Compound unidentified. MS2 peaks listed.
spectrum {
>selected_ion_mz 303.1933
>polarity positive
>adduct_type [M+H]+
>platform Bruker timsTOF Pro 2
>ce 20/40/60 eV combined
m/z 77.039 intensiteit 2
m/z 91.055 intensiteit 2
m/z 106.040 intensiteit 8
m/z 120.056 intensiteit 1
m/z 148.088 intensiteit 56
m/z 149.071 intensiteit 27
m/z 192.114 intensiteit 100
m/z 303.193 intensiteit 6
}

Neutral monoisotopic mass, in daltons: 302.1855. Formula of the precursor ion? C15H23N6O+. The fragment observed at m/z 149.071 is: C8H9N2O+. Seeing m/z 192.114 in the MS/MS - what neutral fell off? C5H9N3. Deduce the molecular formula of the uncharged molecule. C15H22N6O. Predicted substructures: amide; pyrazole. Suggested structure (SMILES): C(=O)(NCCn1cnnc1C(C)C)c1[nH]nc2c1CCCC2.
